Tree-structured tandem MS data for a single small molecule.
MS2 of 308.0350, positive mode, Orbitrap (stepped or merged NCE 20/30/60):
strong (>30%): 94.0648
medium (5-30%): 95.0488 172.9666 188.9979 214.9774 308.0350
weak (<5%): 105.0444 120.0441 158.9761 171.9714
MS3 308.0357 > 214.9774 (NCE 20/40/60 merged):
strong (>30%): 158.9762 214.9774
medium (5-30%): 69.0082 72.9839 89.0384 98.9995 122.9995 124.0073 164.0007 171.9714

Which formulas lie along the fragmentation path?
C14H12Cl2N3O+ -(C6H7N)-> C8H5Cl2N2O+
Adduct	[M+H]+
Formula	C14H11Cl2N3O
Smiles	O=C(NN=Cc1cccc(Cl)c1Cl)Nc1ccccc1
Name	2,3-dichlorobenzaldehyde N-phenylsemicarbazone
